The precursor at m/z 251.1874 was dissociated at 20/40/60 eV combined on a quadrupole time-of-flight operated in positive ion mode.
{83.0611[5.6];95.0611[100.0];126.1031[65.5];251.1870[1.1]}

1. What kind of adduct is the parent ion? [M+H]+
2. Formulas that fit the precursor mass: C10H23FN4O2 (-1.5 ppm), C13H22N4O (+3.0 ppm), C11H27N2O2P (-3.6 ppm), C12H26O5 (+8.4 ppm); 5 CHNOPSFCl formulas within 10 ppm
3. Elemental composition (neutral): C13H22N4O
4. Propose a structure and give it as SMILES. CN(Cc1nccn1C)C(=O)NC1CCCCC1
